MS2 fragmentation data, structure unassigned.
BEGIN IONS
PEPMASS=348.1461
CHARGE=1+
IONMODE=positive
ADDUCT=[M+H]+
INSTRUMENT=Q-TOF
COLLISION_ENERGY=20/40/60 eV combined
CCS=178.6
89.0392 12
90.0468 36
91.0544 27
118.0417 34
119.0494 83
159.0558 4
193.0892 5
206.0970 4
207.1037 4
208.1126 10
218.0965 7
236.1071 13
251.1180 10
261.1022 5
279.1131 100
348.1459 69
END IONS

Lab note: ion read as [M+H]+, so M = 348.1461 - 1.0073 = 347.1388 Da.
Got 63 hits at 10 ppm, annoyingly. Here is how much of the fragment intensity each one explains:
C11H19ClFN9O +0.9 ppm, 94%
C10H19FN9O2P +1.4 ppm, 97%
C16H18FN5O3 -1.6 ppm, 97%
C19H17N5O2 +1.7 ppm, 97%
C11H21N7O4S +3.6 ppm, 94%
Result: C19H17N5O2 (+1.7 ppm, RDBE 14). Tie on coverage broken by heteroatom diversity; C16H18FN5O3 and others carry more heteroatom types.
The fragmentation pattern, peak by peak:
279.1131 C17H15N2O2+, loss of C2H3N3
251.1180 C16H15N2O+, loss of C3H3N3O
236.1071 C16H14NO+, loss of C3H4N4O
119.0494 C8H7O+, loss of C11H11N5O
91.0544 C7H7+, loss of C12H11N5O2; benzyl/tropylium
90.0468 C7H6+, loss of C12H12N5O2
89.0392 C7H5+, loss of C12H13N5O2
Fragment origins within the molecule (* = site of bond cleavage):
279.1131 *Cc1ccc(C(=O)Nc2ccc3c(c2)C(=O)NCC3)cc1
119.0494 *Cc1ccc(C(*)=O)cc1
91.0544 *Cc1ccc(*)cc1
90.0468 *Cc1ccc(*)cc1
Output: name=N-(1-oxo-1,2,3,4-tetrahydroisoquinolin-7-yl)-4-[(1H-1,2,4-triazol-1-yl)methyl]benzamide; formula=C19H17N5O2; smiles=O=C(Nc1ccc2c(c1)C(=O)NCC2)c1ccc(Cn2cncn2)cc1
